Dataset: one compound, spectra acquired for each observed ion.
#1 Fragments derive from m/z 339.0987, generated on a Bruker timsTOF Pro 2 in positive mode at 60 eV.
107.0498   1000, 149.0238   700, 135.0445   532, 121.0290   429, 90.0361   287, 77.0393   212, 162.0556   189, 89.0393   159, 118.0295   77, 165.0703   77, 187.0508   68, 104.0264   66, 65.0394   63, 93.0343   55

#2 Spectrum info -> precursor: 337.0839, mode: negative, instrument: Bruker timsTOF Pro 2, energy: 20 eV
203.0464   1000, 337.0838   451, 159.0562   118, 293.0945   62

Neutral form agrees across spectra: 338.0914 from 339.0987 as [M+H]+; 338.0912 from 337.0839 as [M-H]-.
Q: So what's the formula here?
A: C18H14N2O5
Q: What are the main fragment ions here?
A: from the [M-H]- precursor, 293.0945 C17H13N2O3-; 203.0464 C10H7N2O3-; 159.0562 C9H7N2O-
Q: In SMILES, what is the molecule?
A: Cc1nnc(-c2ccc(C(=O)OCc3ccc(C(=O)O)cc3)cc2)o1
